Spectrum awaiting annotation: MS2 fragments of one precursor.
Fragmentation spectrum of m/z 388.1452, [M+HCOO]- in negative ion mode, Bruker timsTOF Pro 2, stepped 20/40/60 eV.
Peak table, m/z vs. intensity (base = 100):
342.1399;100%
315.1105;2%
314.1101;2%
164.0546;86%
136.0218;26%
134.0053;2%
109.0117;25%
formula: C17H21N5OS
smiles: O=C(NCc1nnc2n1CCCC2)NC1CCSc2ccccc21
